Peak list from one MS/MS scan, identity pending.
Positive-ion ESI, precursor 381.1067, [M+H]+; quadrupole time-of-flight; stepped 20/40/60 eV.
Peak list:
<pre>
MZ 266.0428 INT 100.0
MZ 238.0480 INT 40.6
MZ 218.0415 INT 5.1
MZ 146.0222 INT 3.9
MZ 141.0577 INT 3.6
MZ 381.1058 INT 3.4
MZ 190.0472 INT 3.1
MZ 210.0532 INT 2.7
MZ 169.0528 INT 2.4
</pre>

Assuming [M+H]+, subtracting the adduct gives 381.1067 - 1.0073 = 380.0994 Da for the neutral.
formula_candidates=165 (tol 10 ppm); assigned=C18H15F3N2O4; error=+2.7 ppm; rdbe=11
Given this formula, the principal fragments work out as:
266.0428 C13H7F3NO2+, loss of C5H9NO2
238.0480 C12H7F3NO+, loss of C6H9NO3
218.0415 C12H6F2NO+, loss of C6H10FNO3
146.0222 C6H3F3N+, loss of C12H13NO4
The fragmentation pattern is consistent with C1(C(=O)O)CCCN1C(=O)c1ccc(Oc2ccc(C(F)(F)F)cn2)cc1, formula C18H15F3N2O4.
